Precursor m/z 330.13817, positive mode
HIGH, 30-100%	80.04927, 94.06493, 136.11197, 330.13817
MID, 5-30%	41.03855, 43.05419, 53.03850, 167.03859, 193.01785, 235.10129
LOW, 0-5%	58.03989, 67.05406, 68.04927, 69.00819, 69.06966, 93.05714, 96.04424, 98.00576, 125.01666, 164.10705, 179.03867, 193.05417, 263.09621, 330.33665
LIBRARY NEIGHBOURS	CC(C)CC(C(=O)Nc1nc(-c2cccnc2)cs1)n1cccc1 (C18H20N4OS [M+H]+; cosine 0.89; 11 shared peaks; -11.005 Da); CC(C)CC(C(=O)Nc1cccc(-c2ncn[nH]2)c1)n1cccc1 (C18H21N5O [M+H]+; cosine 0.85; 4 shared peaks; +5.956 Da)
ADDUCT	[M+H]+
CANDIDATE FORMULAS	C16H19N5OS (-0.4 ppm), C8H21ClFN9S (-1.3 ppm), C11H22F2N3O4P (-2.1 ppm); 22 CHNOPSFCl formulas within 5 ppm
FORMULA	C16H19N5OS
FRAGMENTS	167.03859 C6H7N4S+, 136.11197 C9H14N+, 94.06493 C6H8N+, 80.04927 C5H6N+, 41.03855 C3H5+
GROUPS	amide; thiophene
SMILES	CC(C)CC(C(=O)Nc1n[nH]c(-c2cccs2)n1)n1cccc1
INSTRUMENT	Orbitrap ID-X, MSn scans merged into one pseudo-MS2
COLLISION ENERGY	NCE 20/30/40/60 merged
